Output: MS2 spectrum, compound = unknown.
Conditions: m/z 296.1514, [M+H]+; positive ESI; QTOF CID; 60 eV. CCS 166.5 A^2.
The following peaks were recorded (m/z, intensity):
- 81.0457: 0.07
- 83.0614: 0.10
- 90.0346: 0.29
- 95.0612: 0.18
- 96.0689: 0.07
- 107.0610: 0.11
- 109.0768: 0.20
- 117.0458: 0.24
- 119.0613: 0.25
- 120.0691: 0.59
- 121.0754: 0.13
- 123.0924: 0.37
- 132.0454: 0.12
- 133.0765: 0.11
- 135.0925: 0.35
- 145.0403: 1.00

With [M+H]+ as the ion type, we get M = 296.1514 - 1.0073 = 295.1441.
Candidate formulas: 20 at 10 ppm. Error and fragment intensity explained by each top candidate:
C13H18FN5O2 -1.1 ppm, 97%
C16H17N5O +2.8 ppm, 97%
C14H22N3O2P -2.8 ppm, 97%
Result: C16H17N5O (+2.8 ppm, RDBE 11). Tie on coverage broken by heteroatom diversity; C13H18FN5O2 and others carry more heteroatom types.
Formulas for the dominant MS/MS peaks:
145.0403 C8H5N2O+, loss of C8H13N3
135.0925 C8H11N2+, loss of C8H7N3O
123.0924 C7H11N2+, loss of C9H7N3O
120.0691 C7H8N2+, loss of C9H10N3O
90.0346 C6H4N+, loss of C10H14N4O
Substructure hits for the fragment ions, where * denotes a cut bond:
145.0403 *c1nc2ccccc2c(=O)[nH]1
135.0925 *CCC(C*)c1nccn1C
Confirmed: Cn1ccnc1C1CCN(c2nc3ccccc3c(=O)[nH]2)C1 (C16H17N5O).
